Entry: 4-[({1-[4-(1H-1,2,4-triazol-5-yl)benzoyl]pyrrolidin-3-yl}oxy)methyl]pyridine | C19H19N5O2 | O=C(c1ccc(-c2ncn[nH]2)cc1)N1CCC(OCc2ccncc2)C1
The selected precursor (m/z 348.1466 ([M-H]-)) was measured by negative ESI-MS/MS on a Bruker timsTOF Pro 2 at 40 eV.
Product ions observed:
MZ: 348.1451 255.0958 240.0912 239.0938 230.0995 199.0616 160.0404 157.0609 144.0664 144.0589 143.0502
rel_int: 51 15 9 100 26 19 6 7 9 12 69
Collision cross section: 205.6
